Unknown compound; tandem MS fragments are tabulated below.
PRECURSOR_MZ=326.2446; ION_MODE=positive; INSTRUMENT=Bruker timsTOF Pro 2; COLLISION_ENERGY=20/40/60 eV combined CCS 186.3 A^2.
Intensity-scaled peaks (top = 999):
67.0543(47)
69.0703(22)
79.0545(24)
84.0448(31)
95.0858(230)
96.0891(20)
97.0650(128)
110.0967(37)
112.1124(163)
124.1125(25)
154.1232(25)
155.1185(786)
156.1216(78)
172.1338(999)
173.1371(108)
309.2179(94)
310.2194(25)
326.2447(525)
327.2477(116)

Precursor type [M+H]+; M(neutral) = 326.2446 - 1.0073 = 325.2373 Da.
How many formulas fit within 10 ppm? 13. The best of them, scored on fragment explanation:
C17H31N3O3 +2.4 ppm, 88%
C11H32N7O2P +5.6 ppm, 43%
C10H28FN9O2 +7.1 ppm, 43%
C22H31NO -10.0 ppm, 25%
C17H31N3O3 explains the most fragment signal, so it is taken as the formula (+2.4 ppm, 4 rings plus double bonds).
Taking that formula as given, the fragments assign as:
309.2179 C17H29N2O3+, loss of ammonia (H3N)
172.1338 C9H18NO2+, loss of C8H14N2O
155.1185 C8H15N2O+, loss of C9H17NO2
112.1124 C7H14N+, loss of C10H18N2O3
97.0650 C6H9O+, loss of C11H23N3O2
95.0858 C7H11+, loss of C10H21N3O3
67.0543 C5H7+, loss of C12H25N3O3
Cleavage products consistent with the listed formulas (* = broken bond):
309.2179 *CC1CCCCC1NC(=O)N1CC(C)OC2(CCOCC2)C1
172.1338 *N1CC(C)OC2(CCOCC2)C1
155.1185 *C(=O)NC1CCCCC1CN
112.1124 *C1CCCCC1CN
Name: N-[2-(aminomethyl)cyclohexyl]-2-methyl-1,9-dioxa-4-azaspiro[5.5]undecane-4-carboxamide; Formula: C17H31N3O3; SMILES: CC1CN(C(=O)NC2CCCCC2CN)CC2(CCOCC2)O1
